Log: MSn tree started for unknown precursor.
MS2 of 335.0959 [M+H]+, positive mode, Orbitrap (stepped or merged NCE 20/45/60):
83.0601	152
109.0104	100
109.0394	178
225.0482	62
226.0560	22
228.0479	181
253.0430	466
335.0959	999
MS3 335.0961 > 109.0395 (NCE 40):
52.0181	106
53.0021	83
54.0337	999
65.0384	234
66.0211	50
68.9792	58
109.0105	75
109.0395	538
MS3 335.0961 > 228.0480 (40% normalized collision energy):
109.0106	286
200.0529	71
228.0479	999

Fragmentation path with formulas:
C18H15N4OS+ -(C13H10N2S)-> C5H5N2O+
Deduce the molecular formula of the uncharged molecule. C18H14N4OS
Structure, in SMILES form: C(=O)(Nc1ccc(-c2nc3ccccc3s2)cc1)c1ccnn1C
